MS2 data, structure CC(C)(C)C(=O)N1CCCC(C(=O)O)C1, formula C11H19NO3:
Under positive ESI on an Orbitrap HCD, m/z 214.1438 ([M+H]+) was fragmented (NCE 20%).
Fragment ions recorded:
above 30% of base peak: [57.0698 [C4H9+]	112.0756 [C6H10NO+]	214.1437 [C11H20NO3+]]
5-30%: [84.0807 [C5H10N+]	130.0862 [C6H12NO2+]	196.1331 [C11H18NO2+]]
below 5%: [168.1384 [C10H18NO+]]
